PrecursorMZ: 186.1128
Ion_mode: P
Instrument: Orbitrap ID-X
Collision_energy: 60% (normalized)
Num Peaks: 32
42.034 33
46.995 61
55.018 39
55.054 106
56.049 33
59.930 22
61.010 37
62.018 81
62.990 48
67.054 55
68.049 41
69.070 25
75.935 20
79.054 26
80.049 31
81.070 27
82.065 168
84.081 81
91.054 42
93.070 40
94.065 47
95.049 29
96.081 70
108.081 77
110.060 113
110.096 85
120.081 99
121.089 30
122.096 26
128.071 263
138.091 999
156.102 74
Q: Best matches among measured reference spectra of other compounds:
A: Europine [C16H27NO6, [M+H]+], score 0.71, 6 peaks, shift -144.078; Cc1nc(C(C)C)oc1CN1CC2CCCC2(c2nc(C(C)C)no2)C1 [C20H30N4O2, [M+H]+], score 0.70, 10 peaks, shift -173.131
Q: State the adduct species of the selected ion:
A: [M+H]+
Q: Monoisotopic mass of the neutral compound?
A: 185.1052
Q: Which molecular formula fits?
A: C9H15NO3
Q: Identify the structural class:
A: Organoheterocyclic compounds > Quinuclidines > Quinuclidones
Q: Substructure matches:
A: ketone; alcohol; tertiary amine; piperidine
Q: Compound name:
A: prima-1
Q: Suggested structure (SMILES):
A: O=C1C2CCN(CC2)C1(CO)CO
